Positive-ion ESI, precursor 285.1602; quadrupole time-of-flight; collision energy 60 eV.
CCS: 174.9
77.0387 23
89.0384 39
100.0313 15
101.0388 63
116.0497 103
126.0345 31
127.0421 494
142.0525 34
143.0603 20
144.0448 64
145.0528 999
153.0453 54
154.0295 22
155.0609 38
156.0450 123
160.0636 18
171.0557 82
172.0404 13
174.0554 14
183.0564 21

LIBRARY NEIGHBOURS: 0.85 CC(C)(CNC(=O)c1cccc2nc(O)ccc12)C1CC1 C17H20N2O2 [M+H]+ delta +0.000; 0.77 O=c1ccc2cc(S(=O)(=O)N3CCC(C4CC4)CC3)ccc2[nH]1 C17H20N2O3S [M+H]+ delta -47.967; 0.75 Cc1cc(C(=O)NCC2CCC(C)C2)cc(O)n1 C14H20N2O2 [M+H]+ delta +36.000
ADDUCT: [M+H]+
CANDIDATE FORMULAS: C17H20N2O2 (+1.6 ppm), C7H18F2N8O2 (+3.0 ppm), C7H21FN8OS (-4.9 ppm); 23 CHNOPSFCl formulas within 10 ppm
FORMULA: C17H20N2O2
DIAGNOSTIC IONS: 77.0387 = phenyl
RDBE: 9
SMILES: CC(C)(CNC(=O)c1cccc2cc(O)ncc12)C1CC1
